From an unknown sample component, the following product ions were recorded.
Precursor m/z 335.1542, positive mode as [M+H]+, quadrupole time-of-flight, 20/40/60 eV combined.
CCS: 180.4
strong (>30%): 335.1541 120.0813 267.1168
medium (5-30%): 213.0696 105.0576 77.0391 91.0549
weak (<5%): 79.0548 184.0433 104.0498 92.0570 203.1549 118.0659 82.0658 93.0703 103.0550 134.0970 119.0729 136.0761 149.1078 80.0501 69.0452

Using [M+H]+, the arithmetic 335.1542 - 1.0073 gives 334.1469 Da for M.
Formula: C16H22N4O2S, +1.7 ppm, RDBE 8 (one of 55 candidates at 10 ppm).
Can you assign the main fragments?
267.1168 C13H19N2O2S+, loss of C3H4N2
213.0696 C9H13N2O2S+, loss of C7H10N2
120.0813 C8H10N+, loss of C8H13N3O2S
105.0576 C7H7N+, loss of C9H16N3O2S
91.0549 C7H7+, loss of C9H16N4O2S
79.0548 C6H7+, loss of C10H16N4O2S
77.0391 C6H5+, loss of C10H18N4O2S; phenyl
Assigned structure CN(C)c1cccc(S(=O)(=O)N2CCC(n3ccnc3)CC2)c1; molecular formula C16H22N4O2S.
